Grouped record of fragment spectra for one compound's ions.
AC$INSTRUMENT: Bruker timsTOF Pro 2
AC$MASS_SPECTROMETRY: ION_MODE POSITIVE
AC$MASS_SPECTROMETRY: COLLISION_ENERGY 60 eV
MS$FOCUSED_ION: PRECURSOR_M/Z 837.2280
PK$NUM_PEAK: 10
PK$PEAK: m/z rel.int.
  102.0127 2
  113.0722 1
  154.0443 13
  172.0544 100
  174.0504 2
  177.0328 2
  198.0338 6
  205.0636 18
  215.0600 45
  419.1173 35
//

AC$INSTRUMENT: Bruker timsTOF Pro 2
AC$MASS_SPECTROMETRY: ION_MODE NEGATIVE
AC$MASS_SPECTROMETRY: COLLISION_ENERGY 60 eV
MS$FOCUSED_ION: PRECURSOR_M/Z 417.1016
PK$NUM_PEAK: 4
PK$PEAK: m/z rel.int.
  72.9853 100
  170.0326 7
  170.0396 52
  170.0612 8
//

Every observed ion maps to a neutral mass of 418.1104 from 837.2280 as [2M+H]+; 418.1089 from 417.1016 as [M-H]-.
- Anyone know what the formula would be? C17H18F4N4O2S
- Peak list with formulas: from the [2M+H]+ precursor, 205.0636 C10H9F4+; 172.0544 C6H10N3OS+
- Deduced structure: c1(NC(=O)NC(C)(C)c2ccc(F)c(C(F)(F)F)c2)nnc(C2CCCO2)s1
- So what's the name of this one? 1-{2-[4-fluoro-3-(trifluoromethyl)phenyl]propan-2-yl}-3-[5-(oxolan-2-yl)-1,3,4-thiadiazol-2-yl]urea
